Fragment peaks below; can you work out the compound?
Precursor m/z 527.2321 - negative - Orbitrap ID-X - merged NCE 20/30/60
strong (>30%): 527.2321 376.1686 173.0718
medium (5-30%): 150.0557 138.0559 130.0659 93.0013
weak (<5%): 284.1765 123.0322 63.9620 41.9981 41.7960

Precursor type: [M-H]-
What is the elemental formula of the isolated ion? C27H35N4O5S-
Diagnostic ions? 41.9981 = cyanate
From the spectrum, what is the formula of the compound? C27H36N4O5S
How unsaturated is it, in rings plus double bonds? 12
Annotation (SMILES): CCS(=O)(=O)N1CCC(C(C)n2c(C)c(C(=O)NCc3c(OC)cc(C)[nH]c3=O)c3ccccc32)CC1
